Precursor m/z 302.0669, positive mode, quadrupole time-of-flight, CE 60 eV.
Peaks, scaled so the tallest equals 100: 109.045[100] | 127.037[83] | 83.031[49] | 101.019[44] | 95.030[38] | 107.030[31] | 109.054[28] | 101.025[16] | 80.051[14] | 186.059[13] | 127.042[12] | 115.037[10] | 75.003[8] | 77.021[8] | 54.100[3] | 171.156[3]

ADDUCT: [M+H-H2O]+
NEUTRAL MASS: 319.0690
FORMULA: C13H15F2NO4S
FRAGMENTS: 127.037 C7H5F2+; 109.045 C7H6F+
DIAGNOSTIC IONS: 109.045 = fluorobenzyl
GROUPS: carboxylic acid; sulfonamide; benzene ring; aryl fluoride
SMILES: Cc1ccc(S(=O)(=O)NC2CCC(C(=O)O)C2)c(F)c1F
